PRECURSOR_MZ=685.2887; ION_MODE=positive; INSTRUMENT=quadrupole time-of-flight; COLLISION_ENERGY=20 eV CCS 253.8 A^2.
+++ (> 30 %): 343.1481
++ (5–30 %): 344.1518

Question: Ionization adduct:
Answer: [2M+H]+
Question: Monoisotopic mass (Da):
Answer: 342.1402
Question: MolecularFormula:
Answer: C19H22N2O2S
